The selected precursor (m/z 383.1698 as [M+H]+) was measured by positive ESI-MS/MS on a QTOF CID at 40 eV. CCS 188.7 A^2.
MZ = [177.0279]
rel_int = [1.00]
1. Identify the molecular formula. C18H21F3N4O2
2. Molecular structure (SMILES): FC(F)(F)Cn1cc(C(=O)NCC(c2ccccc2)N2CCOCC2)cn1
